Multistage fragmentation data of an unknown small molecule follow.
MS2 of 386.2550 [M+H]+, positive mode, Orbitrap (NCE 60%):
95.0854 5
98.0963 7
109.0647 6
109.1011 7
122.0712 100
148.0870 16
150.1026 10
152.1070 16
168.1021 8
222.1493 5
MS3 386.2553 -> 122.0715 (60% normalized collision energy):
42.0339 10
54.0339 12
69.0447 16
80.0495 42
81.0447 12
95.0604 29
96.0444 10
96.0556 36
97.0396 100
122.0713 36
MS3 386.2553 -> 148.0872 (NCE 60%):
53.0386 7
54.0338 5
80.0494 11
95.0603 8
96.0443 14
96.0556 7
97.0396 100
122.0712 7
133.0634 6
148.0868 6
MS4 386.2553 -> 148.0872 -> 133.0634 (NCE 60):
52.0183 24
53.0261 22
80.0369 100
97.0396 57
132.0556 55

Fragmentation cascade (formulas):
C21H32N5O2+ -(C15H24N2O2)-> C6H8N3+
C21H32N5O2+ -(C13H22N2O2)-> C8H10N3+ -(CH3)-> C7H7N3+
1. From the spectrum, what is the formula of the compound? C21H31N5O2
2. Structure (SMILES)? O=C1CC2(CCCC2)CC(=O)N1CCCCN1CCN(c2ncccn2)CC1
3. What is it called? buspirone
